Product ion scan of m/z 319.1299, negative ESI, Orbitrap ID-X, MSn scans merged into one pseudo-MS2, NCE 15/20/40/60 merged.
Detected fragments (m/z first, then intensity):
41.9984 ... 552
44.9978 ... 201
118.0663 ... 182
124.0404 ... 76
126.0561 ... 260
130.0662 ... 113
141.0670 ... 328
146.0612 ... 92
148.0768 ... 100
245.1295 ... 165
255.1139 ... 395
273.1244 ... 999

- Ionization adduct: [M+HCOO]-
- Best-fit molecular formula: C15H18N2O3
- Anything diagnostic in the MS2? 41.9984 = cyanate
- Substructure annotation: amide, lactam, alcohol, benzene ring
- Annotated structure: c12ccccc1CC(O)C2NC(=O)C1CCNC(=O)C1
